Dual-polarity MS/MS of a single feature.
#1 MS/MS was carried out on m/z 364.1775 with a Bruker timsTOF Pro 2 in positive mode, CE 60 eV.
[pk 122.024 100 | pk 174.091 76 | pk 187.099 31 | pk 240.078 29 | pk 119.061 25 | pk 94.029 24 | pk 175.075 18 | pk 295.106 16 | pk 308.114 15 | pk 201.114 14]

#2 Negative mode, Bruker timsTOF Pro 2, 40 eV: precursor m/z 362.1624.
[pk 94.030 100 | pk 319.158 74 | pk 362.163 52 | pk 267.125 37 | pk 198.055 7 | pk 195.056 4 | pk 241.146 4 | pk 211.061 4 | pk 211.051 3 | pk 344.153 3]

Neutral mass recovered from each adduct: 363.1702 from 364.1775 as [M+H]+, 363.1697 from 362.1624 as [M-H]-.
Molecular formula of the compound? C20H21N5O2. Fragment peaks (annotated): from the [M-H]- precursor, 267.125 C15H15N4O-; 241.146 C14H17N4-; 198.055 C12H8NO2-; 195.056 C12H7N2O-; 94.030 C5H4NO-. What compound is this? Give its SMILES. O=C(Nc1ccc(-c2nnc3n2CCCCCC3)cc1)c1ccc(=O)[nH]c1.
